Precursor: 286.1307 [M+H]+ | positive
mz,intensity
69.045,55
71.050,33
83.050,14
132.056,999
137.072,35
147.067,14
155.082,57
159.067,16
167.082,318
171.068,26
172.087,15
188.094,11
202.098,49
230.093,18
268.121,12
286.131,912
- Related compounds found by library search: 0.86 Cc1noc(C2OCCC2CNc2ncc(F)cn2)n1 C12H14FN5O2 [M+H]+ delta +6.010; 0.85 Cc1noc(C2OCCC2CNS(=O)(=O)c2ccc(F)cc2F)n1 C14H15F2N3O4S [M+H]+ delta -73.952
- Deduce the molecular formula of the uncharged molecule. C14H15N5O2
- Peak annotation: 202.098 C11H12N3O+; 167.082 C8H11N2O2+; 155.082 C7H11N2O2+; 132.056 C7H6N3+; 69.045 C3H5N2+
- Anyone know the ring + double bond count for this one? 10
- Functional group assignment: nitrile, pyridine
- Report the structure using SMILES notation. Cc1noc(C2OCCC2CNc2cnccc2C#N)n1
- Instrument: Bruker timsTOF Pro 2
- Which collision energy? 20 eV
- Collision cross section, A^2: 165.2
